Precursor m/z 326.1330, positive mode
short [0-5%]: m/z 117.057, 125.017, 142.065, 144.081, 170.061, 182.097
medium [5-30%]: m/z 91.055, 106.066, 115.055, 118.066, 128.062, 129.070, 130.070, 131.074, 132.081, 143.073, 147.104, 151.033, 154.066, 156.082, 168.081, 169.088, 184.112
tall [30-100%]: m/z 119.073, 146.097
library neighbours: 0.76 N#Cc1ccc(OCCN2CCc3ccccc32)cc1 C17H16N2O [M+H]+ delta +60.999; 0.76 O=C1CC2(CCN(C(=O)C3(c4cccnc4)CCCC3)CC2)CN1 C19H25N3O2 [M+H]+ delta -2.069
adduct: [M+H]+
formula: C18H19N3OS
groups: aniline nitrogen, benzene ring, thiazole, pyrimidine
smiles: s1cc(C)n2c(=O)cc(CNc3cccc4c3CCCC4)nc12
instrument: Bruker timsTOF Pro 2
collision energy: 60 eV
ccs: 180.6
